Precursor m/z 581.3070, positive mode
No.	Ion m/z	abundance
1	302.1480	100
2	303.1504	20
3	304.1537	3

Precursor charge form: [2M+Na]+. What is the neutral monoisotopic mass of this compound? 279.1583. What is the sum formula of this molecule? C14H21N3O3. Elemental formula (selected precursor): C28H42N6NaO6+. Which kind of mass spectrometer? Bruker timsTOF Pro 2. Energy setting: 40 eV. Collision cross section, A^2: 243.0.
